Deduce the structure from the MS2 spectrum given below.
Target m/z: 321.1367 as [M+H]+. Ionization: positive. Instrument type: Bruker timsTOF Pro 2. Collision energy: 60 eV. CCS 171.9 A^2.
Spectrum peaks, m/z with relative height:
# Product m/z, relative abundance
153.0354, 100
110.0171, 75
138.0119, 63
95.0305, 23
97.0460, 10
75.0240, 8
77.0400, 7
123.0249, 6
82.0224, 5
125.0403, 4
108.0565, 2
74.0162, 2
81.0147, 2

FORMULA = C15H17FN4O3
SMILES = COc1cccc(F)c1C(=O)NCC1CCC(c2ncn[nH]2)O1
NAME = 2-fluoro-6-methoxy-N-{[(2R,5S)-5-(1H-1,2,4-triazol-5-yl)oxolan-2-yl]methyl}benzamide
